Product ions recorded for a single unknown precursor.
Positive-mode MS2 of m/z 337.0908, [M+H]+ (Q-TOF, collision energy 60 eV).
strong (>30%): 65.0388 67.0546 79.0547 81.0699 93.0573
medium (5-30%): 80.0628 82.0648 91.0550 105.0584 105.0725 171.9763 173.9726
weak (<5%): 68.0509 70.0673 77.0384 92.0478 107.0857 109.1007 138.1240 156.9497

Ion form [M+H]+; neutral M computed as 337.0908 - 1.0073 = 336.0835.
Allowing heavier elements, C16H21BrN2O fits at -0.6 ppm (RDBE 7).
Given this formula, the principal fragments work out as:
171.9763 C6H7BrN+, loss of C10H15NO
93.0573 C6H7N+, loss of C10H15BrNO
82.0648 C5H8N+, loss of C11H14BrNO
81.0699 C6H9+, loss of C10H13BrN2O
79.0547 C6H7+, loss of C10H15BrN2O
67.0546 C5H7+, loss of C11H15BrN2O
65.0388 C5H5+, loss of C11H17BrN2O
The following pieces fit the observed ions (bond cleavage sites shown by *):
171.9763 *Nc1cccc(Br)c1
93.0573 *Nc1cccc(*)c1
82.0648 *NC(C)C1CC1*
81.0699 *C1CC1C1CC1
Answer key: rac-2-({1-[(1R,2S)-[1,1'-bi(cyclopropane)]-2-yl]ethyl}amino)-N-(3-bromophenyl)acetamide (C16H21BrN2O); SMILES CC(NCC(=O)Nc1cccc(Br)c1)C1CC1C1CC1
